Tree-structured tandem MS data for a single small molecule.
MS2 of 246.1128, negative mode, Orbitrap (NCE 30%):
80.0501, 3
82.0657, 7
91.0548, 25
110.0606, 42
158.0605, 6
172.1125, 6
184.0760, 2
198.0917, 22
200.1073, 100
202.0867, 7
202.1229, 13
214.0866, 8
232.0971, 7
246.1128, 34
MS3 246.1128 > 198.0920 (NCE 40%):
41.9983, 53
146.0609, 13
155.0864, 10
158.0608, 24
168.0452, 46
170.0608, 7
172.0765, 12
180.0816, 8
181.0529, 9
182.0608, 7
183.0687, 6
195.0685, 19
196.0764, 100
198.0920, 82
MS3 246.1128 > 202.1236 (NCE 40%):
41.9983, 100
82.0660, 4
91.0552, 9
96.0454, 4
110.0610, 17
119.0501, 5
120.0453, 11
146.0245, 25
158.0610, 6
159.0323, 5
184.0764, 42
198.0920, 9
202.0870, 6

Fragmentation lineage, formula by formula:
C14H16NO3- -(CH4O2)-> C13H12NO-
C14H16NO3- -(CO2)-> C13H16NO-
1. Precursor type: [M-H]-
2. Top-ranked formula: C14H17NO3
3. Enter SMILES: Cc1cccc(C(=O)N2CCCCC2C(=O)O)c1
4. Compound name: 1-(3-METHYLBENZOYL)PIPERIDINE-2-CARBOXYLIC ACID
